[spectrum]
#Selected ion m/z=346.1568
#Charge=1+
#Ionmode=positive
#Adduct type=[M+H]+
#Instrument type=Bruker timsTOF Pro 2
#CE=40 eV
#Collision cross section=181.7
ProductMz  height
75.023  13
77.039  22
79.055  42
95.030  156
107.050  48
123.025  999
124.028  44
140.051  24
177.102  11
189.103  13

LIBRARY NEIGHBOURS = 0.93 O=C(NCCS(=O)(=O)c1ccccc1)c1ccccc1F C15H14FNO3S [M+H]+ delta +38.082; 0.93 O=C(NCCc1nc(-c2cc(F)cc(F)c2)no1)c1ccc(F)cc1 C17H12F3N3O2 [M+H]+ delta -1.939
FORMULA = C18H20FN3O3
DIAGNOSTIC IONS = 77.039 = phenyl
SMILES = C(NC(=O)c1ccc(F)cc1)C1CC(c2nc(C3CC3)no2)CC1O
